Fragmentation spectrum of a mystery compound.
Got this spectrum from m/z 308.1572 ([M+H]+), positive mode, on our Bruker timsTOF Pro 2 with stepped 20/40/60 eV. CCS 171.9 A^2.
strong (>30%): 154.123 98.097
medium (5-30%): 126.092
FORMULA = C16H19F2N3O
SMILES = N#Cc1cc(F)c(NCCCN2CCCCCC2=O)c(F)c1
